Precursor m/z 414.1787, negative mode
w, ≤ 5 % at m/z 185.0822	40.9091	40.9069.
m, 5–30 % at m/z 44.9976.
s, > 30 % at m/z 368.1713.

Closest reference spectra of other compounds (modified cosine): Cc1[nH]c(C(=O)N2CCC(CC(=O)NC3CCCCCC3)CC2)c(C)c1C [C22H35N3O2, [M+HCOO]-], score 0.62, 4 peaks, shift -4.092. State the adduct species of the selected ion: [M+HCOO]-. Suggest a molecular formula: C19H23N5O3. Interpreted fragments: 368.1713 C19H22N5O3-. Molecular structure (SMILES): COc1cc(NCc2ccc3nc(N)nc(N)c3c2C)cc(OC)c1OC. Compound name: trimetrexate. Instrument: Orbitrap ID-X. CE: 15% (normalized).
